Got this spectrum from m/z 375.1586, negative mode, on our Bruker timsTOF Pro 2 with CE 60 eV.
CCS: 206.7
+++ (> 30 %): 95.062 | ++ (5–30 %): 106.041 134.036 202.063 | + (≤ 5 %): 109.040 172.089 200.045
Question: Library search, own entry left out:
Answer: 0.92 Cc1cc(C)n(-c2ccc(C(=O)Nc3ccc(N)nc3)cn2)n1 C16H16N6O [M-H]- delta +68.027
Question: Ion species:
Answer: [M-H]-
Question: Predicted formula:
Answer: C20H20N6O2
Question: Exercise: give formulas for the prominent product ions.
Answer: 202.063 C10H8N3O2-, 172.089 C10H10N3-, 134.036 C6H4N3O-, 106.041 C5H4N3-, 95.062 C5H7N2-
Question: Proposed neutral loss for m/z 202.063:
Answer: C10H11N3
Question: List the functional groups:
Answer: amide, pyridine, pyrazole
Question: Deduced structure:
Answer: Cc1cc(C)n(-c2ccc(C(=O)Nc3ccc(NC(=O)C4CC4)nc3)cn2)n1
